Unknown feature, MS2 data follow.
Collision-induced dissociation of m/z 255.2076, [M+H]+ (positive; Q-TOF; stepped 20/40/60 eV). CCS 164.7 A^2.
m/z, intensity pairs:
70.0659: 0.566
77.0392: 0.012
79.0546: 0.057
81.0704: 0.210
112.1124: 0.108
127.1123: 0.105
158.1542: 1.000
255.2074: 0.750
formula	C14H26N2O2
name	(2S)-N-(3-ethoxy-2,2-dimethylcyclobutyl)-N-methylpyrrolidine-2-carboxamide
smiles	CCOC1CC(N(C)C(=O)C2CCCN2)C1(C)C
